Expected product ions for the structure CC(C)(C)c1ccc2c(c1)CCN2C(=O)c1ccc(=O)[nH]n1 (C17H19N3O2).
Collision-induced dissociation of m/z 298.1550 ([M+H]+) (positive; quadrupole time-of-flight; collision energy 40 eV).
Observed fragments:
67.030 38 C3H3N2+
95.025 391 C4H3N2O+
118.066 163 C8H8N+
119.073 150 C8H9N+
120.081 528 C8H10N+
123.019 999 C5H3N2O2+
128.050 115 C9H6N+
146.060 287 C9H8NO+
160.112 766 C11H14N+
175.136 61 C12H17N+
176.144 97 C12H18N+
242.093 82 C13H12N3O2+
